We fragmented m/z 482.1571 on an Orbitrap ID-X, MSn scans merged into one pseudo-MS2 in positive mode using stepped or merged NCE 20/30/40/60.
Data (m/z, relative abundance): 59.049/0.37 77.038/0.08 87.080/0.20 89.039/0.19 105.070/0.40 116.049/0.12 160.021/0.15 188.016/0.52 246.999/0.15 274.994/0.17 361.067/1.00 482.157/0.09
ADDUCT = [M+H]+
CANDIDATE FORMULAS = C25H27N3O3S2 (+0.9 ppm), C17H23N9O6S (+1.3 ppm), C14H30ClF2N7O3S2 (-2.1 ppm), C23H24N5O5P (-3.5 ppm), C19H29F2N3O5S2 (-3.8 ppm); 157 CHNOPSFCl formulas within 5 ppm
FORMULA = C25H27N3O3S2
FRAGMENTS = 361.067 C17H17N2O3S2+; 105.070 C8H9+; 89.039 C7H5+; 87.080 C5H11O+; 59.049 C3H7O+
DIAGNOSTIC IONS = 77.038 = phenyl
SMILES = CCOCCCn1c(SCC(=O)NCc2ccc(C)cc2)nc2c(sc3ccccc32)c1=O
